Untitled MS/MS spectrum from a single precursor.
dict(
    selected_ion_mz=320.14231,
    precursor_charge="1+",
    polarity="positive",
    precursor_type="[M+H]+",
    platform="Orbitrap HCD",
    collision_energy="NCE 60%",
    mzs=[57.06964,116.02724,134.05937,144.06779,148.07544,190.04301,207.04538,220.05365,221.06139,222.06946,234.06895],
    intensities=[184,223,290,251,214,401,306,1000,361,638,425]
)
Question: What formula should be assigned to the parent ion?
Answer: C16H22N3O2S+
Question: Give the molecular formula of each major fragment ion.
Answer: 234.06895 C11H12N3OS+; 222.06946 C10H12N3OS+; 221.06139 C10H11N3OS+; 220.05365 C10H10N3OS+; 190.04301 C9H8N3S+
Question: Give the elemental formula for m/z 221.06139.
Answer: C10H11N3OS+
Question: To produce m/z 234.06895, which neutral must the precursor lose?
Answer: C5H10O
Question: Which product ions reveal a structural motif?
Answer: 57.06964 = butyl cation
Question: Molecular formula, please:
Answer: C16H21N3O2S
Question: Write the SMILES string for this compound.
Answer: C(=O)(CSc1nnc(-c2ccccc2OC)n1C)C(C)(C)C
Question: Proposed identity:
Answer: 1-{[5-(2-methoxyphenyl)-4-methyl-4H-1,2,4-triazol-3-yl]sulfanyl}-3,3-dimethylbutan-2-one
